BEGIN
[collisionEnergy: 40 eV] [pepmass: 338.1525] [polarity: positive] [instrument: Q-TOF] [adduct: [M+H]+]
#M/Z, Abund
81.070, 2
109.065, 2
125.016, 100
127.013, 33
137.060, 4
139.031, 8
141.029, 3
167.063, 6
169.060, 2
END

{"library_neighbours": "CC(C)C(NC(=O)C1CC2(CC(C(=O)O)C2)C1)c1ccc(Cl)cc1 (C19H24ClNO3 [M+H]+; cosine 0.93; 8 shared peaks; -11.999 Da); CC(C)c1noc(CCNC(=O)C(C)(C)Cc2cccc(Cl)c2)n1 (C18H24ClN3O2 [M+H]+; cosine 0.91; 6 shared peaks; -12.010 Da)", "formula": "C18H24ClNO3", "fragments": "167.063 C10H12Cl+, 137.060 C8H9O2+, 125.016 C7H6Cl+", "smiles": "CC(C)C(NC(=O)C1CCC(C(=O)O)CC1)c1ccc(Cl)cc1"}
